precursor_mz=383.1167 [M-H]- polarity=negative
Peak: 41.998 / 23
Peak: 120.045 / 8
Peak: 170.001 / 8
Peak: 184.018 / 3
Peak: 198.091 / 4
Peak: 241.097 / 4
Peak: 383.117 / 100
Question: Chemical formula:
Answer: C21H21ClN2O3
Question: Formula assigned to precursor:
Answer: C21H20ClN2O3-
Question: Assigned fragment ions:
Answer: 170.001 C7H5ClNO2-; 120.045 C7H6NO-; 41.998 CNO-
Question: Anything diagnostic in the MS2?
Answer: 41.998 = cyanate
Question: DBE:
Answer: 12
Question: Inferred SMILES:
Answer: COc1cc(Cl)ccc1C(=O)N1CC2CC(NC(=O)c3ccccc3)C1C2
Question: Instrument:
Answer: Orbitrap ID-X
Question: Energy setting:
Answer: merged NCE 20/45/60
